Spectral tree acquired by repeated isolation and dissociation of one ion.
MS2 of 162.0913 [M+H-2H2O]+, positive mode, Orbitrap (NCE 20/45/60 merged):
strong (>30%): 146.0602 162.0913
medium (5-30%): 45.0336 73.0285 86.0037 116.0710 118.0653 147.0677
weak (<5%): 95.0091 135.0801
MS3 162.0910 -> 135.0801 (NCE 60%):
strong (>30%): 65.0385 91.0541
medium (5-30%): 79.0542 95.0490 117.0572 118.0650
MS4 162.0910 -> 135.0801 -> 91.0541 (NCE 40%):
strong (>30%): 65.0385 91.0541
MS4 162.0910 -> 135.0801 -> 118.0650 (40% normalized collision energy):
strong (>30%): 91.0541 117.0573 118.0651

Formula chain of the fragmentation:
C10H12NO+ -(CHN)-> C9H11O+ -(C2H4O)-> C7H7+
Formula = C10H15NO3
Smiles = O=C(O)C1CC(=O)N(C2CCCC2)C1
